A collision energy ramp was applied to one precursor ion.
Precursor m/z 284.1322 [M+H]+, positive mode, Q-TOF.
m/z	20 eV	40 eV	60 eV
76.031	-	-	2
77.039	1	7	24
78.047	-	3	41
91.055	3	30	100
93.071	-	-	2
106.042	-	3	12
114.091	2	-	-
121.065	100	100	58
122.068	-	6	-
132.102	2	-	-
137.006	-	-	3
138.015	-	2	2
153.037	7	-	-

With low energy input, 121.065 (C8H9O+) is the prominent product ion; with high energy input, 91.055 (C7H7+) is.
FRAGMENTS	121.065 C8H9O+, 106.042 C7H6O+, 91.055 C7H7+, 78.047 C6H6+, 77.039 C6H5+
FORMULA	C14H21NO3S
SMILES	CCCNC(=O)C(C)S(=O)Cc1cccc(OC)c1
